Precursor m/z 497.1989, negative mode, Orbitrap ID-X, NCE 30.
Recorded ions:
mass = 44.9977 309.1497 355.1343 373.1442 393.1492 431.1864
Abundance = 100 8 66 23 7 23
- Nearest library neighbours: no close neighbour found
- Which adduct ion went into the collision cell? [M+HCOO]-
- Possible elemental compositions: C24H30F2O6 (-0.8 ppm), C13H35ClFN8O2PS (-1.5 ppm), C21H22F2N10 (+2.2 ppm), C11H34FN10O2PS2 (-4.9 ppm); 97 CHNOPSFCl formulas within 5 ppm
- What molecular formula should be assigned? C24H30F2O6
- For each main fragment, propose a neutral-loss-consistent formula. 431.1864 C24H28FO6-
- If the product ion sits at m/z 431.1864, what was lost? CH3FO2
- Count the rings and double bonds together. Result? 9
- Chemical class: Hydroxysteroids
- Substructure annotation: ketone; alcohol; steroid-type tetracycle
- Elucidated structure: CC1(C)OC2CC3C4CC(F)C5=CC(=O)C=CC5(C)C4(F)C(O)CC3(C)C2(C(=O)CO)O1
- Molecule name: Fluocinolone acetonide
